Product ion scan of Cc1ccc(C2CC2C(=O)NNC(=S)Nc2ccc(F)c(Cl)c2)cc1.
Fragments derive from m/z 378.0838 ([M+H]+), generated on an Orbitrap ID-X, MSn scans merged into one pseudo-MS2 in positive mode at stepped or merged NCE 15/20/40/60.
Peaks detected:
{57.0446, 34} C2H5N2+; {75.0010, 81} CH3N2S+; {91.0541, 180} C7H7+; {99.0552, 160} C4H7N2O+; {111.0478, 30} C6H6FN+; {115.0541, 433} C9H7+; {116.0619, 196}; {120.0806, 51}; {129.0697, 33} C10H9+; {131.0854, 234} C10H11+; {141.0697, 172} C11H9+; {144.0010, 27} C6H4ClFN+; {144.0568, 338}; {146.0166, 92} C6H6ClFN+; {159.0802, 999} C11H11O+; {168.0152, 43} C7H5FN2S+; {169.0759, 95} C11H9N2+; {191.1175, 187} C11H15N2O+; {220.0104, 108} C7H8ClFN3S+; {233.0740, 34} C12H13N2OS+
